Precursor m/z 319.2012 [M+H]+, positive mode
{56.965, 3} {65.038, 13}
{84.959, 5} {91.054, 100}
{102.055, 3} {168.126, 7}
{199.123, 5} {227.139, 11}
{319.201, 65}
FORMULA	C18H26N2O3
FRAGMENTS	227.139 C11H19N2O3+, 199.123 C13H15N2+, 168.126 C9H16N2O+, 91.054 C7H7+, 65.038 C5H5+
NEUTRAL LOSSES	C7H8 (toluene) to 227.139
SMILES	C1CC(N2CCCN(C(=O)COCc3ccccc3)CC2)CO1
INSTRUMENT	Orbitrap ID-X, MSn scans merged into one pseudo-MS2
COLLISION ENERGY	merged NCE 15/20/30/40/60
